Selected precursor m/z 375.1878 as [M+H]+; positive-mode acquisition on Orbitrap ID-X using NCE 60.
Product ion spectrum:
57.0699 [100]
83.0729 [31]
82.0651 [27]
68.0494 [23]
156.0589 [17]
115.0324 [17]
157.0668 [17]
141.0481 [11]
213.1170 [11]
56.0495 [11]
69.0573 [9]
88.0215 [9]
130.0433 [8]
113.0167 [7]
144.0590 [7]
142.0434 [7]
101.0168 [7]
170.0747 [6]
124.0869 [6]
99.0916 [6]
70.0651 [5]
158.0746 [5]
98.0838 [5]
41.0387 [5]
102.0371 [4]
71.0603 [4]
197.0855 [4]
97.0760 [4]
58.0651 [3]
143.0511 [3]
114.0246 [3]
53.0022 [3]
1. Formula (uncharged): C16H30N4O2S2
2. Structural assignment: C(CCS(=O)(=O)N1CCCN(c2nc(CC)ns2)CC1)C(C)(C)C
